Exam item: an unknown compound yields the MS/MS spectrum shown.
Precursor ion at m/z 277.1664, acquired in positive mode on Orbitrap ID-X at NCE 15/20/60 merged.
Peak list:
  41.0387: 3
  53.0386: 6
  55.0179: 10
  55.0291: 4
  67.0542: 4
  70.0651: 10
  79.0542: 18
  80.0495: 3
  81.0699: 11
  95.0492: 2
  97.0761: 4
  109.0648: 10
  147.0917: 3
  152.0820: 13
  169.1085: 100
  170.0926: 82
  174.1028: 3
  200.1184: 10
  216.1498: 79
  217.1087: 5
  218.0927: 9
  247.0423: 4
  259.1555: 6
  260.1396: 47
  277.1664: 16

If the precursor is [M+H]+, then M = 277.1664 - 1.0073 = 276.1591 Da.
Considering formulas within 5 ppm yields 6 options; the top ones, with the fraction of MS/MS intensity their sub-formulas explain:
C14H20N4O2 +1.8 ppm, 99%
C11H21FN4O3 -2.3 ppm, 60%
C12H25N2O3P -4.2 ppm, 19%
C9H21ClN8 +4.9 ppm, 15%
Final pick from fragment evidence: C14H20N4O2, at +1.8 ppm, RDBE 7.
How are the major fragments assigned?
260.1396 C14H18N3O2+, loss of ammonia (H3N)
216.1498 C13H18N3+, loss of CH3NO2
200.1184 C12H14N3+, loss of C2H7NO2
169.1085 C7H13N4O+, loss of C7H8O
152.0820 C7H10N3O+, loss of C7H11NO
81.0699 C6H9+, loss of C8H12N4O2
79.0542 C6H7+, loss of C8H14N4O2
Suggested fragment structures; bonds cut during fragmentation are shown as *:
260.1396 *C(=O)c1n[nH]c(C(C)C)c1NC(=O)CCCC#CC
169.1085 *Nc1c(C(N)=O)n[nH]c1C(C)C
152.0820 *c1c(C(N)=O)n[nH]c1C(C)C
81.0699 *CCCC#CC
Identified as CC#CCCCC(=O)Nc1c(C(N)=O)n[nH]c1C(C)C (molecular formula C14H20N4O2).
